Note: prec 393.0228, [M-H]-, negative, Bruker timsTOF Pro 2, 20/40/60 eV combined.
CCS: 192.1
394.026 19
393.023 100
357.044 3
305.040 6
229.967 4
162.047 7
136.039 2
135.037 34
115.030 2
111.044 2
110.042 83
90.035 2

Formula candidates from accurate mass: C16H12ClFN4O3S (-0.5 ppm), C16H9ClF6N2O (-1.7 ppm), C17H4F2N6O4 (+9.8 ppm); 242 CHNOPSFCl formulas within 10 ppm. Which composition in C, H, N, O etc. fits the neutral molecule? C16H12ClFN4O3S. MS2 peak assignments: 229.967 C8H5ClNO3S-, 162.047 C8H5FN3-. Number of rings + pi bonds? 12. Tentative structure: CS(=O)(=O)c1ccc(Cl)c(NC(=O)c2cnn(-c3ccc(F)cc3)n2)c1.
